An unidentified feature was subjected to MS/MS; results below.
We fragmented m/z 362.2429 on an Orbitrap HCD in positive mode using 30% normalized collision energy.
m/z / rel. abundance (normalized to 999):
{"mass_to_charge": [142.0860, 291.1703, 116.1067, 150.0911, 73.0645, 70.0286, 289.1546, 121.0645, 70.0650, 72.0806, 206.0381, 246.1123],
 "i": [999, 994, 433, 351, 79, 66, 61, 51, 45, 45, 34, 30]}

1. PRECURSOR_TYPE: [M+H]+
2. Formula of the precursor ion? C20H32N3O3+
3. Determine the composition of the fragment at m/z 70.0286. C3H4NO+
4. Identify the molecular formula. C20H31N3O3
5. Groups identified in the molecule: methoxy; tertiary amine; urea; benzene ring; morpholine; pyrrolidine
6. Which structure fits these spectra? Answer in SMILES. COc1ccc(C(CNC(=O)N2CCOC(C)(C)C2)N2CCCC2)cc1
